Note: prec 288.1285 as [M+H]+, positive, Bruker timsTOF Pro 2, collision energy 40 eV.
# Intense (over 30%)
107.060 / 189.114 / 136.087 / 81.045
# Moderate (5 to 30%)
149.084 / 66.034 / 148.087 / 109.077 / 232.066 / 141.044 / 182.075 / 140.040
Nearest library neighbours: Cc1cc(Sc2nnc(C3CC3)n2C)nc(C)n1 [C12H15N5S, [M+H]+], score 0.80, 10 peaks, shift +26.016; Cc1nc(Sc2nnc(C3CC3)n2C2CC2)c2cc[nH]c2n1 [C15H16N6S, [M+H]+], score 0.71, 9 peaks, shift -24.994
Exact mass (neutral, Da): 287.1205
Which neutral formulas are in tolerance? C14H17N5S (+2.6 ppm), C13H22ClN3S (-3.7 ppm), C11H21N5S2 (-9.1 ppm); 25 CHNOPSFCl formulas within 10 ppm
Give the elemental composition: C14H17N5S
Which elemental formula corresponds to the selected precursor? C14H18N5S+
Note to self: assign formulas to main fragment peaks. 232.066 C10H10N5S+, 148.087 C8H10N3+, 136.087 C7H10N3+, 109.077 C6H9N2+, 107.060 C6H7N2+
The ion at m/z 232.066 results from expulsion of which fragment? C4H8
Rings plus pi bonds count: 9
Annotated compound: 4-[(4,5-dicyclopropyl-4H-1,2,4-triazol-3-yl)sulfanyl]-2,6-dimethylpyrimidine
Propose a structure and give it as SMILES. Cc1cc(Sc2nnc(C3CC3)n2C2CC2)nc(C)n1
